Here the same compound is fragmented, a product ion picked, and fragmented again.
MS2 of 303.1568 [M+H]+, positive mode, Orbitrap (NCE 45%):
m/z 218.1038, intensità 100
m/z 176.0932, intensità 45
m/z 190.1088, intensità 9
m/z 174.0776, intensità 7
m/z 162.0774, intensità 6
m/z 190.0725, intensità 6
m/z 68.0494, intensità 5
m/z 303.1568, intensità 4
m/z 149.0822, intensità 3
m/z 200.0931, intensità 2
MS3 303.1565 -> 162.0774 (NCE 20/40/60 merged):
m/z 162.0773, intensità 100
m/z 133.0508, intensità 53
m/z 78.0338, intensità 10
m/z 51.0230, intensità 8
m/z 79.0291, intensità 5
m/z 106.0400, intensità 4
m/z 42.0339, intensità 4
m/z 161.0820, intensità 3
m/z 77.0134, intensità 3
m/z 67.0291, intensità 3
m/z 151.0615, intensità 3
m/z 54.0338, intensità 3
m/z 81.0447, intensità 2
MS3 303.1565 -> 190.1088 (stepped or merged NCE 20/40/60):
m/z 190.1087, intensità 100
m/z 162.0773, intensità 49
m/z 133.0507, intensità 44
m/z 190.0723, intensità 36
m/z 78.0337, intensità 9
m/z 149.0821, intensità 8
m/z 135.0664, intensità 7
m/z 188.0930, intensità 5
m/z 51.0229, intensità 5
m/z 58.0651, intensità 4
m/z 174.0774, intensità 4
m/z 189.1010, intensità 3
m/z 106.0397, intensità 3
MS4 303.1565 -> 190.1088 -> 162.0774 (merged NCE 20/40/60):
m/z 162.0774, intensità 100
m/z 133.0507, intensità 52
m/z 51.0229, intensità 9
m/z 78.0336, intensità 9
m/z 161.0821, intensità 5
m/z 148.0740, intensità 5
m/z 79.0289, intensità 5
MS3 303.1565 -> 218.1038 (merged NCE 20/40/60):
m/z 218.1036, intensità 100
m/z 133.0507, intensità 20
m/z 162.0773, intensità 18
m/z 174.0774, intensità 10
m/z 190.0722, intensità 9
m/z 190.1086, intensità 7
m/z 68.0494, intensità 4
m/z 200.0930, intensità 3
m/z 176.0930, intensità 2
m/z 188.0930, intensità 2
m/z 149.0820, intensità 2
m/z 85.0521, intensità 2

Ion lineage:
C14H19N6O2+ -(C7H11NO2)-> C7H8N5+
C14H19N6O2+ -(C5H7NO2)-> C9H12N5+ -(C2H4)-> C7H8N5+
C14H19N6O2+ -(C4H7NO)-> C10H12N5O+
Assigned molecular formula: C14H18N6O2. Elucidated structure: Cn1ncc2c(N3CCOC(C(=O)NC4CC4)C3)ncnc21.
